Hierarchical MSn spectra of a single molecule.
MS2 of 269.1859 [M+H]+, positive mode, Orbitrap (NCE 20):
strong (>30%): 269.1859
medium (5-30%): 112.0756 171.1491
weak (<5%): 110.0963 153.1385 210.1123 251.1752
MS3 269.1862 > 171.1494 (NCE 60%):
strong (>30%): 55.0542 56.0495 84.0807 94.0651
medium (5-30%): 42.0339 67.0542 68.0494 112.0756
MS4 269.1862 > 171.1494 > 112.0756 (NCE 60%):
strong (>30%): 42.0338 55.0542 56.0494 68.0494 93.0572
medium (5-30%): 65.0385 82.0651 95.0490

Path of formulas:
C14H25N2O3+ -(C5H6O2)-> C9H19N2O+ -(C3H9N)-> C6H10NO+
formula: C14H24N2O3
smiles: CCCNC(=O)C1CCN(C(=O)C2CCOC2)CC1
